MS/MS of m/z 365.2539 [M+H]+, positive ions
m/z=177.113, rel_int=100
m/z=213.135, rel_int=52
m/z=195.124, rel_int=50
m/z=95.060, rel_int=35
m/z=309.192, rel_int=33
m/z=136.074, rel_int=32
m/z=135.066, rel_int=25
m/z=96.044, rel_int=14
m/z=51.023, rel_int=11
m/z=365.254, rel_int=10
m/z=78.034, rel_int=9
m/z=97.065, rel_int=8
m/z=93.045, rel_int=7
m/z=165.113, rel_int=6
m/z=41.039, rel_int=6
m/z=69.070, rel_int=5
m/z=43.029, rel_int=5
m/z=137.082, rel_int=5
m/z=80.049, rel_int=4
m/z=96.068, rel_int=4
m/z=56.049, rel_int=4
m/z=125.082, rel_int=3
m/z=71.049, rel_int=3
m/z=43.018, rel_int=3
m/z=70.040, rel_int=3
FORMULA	C19H32N4O3
FRAGMENTS	309.192 C15H25N4O3+; 195.124 C9H15N4O+; 177.113 C9H13N4+; 136.074 C6H8N4+; 135.066 C6H7N4+
SMILES	CC(C)Cn1c(C2CCCO2)nnc1N1CC(C)OC2(CCOCC2)C1
INSTRUMENT	Orbitrap ID-X, MSn scans merged into one pseudo-MS2
COLLISION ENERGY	NCE 20/40/45/60 merged
